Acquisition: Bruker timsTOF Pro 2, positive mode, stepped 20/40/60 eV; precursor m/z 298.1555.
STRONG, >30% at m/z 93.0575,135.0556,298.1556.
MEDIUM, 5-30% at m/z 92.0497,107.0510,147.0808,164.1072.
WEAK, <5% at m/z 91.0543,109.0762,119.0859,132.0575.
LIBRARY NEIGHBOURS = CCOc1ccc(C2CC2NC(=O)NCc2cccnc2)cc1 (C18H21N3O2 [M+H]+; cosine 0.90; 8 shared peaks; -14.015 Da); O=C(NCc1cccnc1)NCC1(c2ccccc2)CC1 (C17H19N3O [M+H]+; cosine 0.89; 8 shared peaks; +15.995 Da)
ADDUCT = [M+H]+
NEUTRAL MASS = 297.1477
FORMULA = C17H19N3O2
FRAGMENTS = 164.1072 C10H14NO+; 147.0808 C10H11O+; 135.0556 C7H7N2O+; 119.0859 C9H11+; 107.0510 C7H7O+; 93.0575 C6H7N+; 92.0497 C6H6N+; 91.0543 C7H7+
SMILES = O=C(NCc1cccnc1)N1CCCC1c1ccc(O)cc1
NAME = 2-(4-hydroxyphenyl)-N-[(pyridin-3-yl)methyl]pyrrolidine-1-carboxamide
